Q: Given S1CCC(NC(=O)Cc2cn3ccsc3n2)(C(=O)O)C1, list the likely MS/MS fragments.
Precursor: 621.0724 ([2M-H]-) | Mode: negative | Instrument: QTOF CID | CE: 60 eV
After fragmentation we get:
Mass:
137.0162, 146.0291, 220.0549
rel_int:
109, 90, 999
ion:
-, C5H8NO2S-, C10H10N3OS-
